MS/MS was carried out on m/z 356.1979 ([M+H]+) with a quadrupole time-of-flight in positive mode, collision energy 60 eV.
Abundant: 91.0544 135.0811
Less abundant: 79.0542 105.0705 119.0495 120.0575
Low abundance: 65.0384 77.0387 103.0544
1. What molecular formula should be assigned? C20H25N3O3
2. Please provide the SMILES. COc1ccc(CN(C)CC(=O)Nc2ccc(NC(C)=O)cc2)cc1C
